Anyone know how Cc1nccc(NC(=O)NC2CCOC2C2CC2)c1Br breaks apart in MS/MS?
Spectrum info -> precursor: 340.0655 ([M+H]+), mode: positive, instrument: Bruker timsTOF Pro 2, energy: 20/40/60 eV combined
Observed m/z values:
108.0691 18
186.9872 100
212.9664 7
340.0662 18
CCS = 175.1
